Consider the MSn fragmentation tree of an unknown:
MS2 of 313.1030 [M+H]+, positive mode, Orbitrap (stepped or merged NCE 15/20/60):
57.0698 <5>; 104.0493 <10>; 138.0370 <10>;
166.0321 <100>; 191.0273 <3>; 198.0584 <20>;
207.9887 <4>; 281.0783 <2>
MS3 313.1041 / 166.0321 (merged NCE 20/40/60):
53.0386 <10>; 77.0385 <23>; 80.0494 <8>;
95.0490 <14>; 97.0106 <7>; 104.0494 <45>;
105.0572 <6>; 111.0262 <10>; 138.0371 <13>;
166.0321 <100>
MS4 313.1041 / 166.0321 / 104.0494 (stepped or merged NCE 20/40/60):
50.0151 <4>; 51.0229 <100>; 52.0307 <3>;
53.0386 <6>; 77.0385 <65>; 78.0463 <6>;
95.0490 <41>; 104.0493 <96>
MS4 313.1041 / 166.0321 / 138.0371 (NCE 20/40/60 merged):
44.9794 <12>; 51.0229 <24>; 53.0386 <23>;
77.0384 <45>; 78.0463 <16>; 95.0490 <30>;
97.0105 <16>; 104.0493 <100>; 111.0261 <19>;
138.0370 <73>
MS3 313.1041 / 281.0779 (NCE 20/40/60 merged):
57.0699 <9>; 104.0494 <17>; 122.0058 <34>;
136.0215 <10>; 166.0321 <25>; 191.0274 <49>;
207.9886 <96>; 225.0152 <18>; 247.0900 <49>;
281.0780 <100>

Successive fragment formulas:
C14H21N2O2S2+, minus C6H13NOS gives C8H8NOS+, minus CH2OS gives C7H6N+
C14H21N2O2S2+, minus C6H13NOS gives C8H8NOS+, minus CO gives C7H8NS+
C14H21N2O2S2+, minus CH4O gives C13H17N2OS2+
Give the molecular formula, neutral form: C14H20N2O2S2
Structure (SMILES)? CCCCNC(=S)Nc1sc2c(c1C(=O)OC)CCC2
